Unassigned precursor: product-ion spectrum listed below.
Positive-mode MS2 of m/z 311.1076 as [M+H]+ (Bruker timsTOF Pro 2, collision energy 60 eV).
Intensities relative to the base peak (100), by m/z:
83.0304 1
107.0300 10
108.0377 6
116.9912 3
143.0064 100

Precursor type [M+H]+; M(neutral) = 311.1076 - 1.0073 = 310.1003 Da.
53 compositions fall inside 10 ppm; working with C14H16ClFN4O (+2.1 ppm; RDBE 8).
Product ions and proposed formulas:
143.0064 C7H5ClF+, loss of C7H12N4O
108.0377 C7H5F+, loss of C7H12ClN4O
107.0300 C7H4F+, loss of C7H13ClN4O
Explained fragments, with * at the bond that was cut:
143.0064 *Cc1cc(F)ccc1Cl
108.0377 *Cc1cc(F)ccc1*
107.0300 *Cc1cc(F)ccc1*
Result: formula C14H16ClFN4O, SMILES COC1CC(c2ncn[nH]2)N(Cc2cc(F)ccc2Cl)C1
Isomers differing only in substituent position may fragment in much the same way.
